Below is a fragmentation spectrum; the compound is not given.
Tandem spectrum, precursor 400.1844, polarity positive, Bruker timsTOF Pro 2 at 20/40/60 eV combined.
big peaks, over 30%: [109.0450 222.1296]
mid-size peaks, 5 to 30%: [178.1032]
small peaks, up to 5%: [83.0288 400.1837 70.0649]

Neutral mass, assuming [M+H]+: 400.1844 - 1.0073 = 399.1771 Da.
93 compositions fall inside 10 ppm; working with C22H23F2N3O2 (+3.2 ppm; RDBE 12).
Assigned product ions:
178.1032 C11H13FN+, loss of C11H11FN2O2
109.0450 C7H6F+, loss of C15H18FN3O2; fluorobenzyl
Match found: C22H23F2N3O2 / Fc1ccc(CN(Cc2nc(Cc3cccc(F)c3)no2)C2CCOCC2)cc1
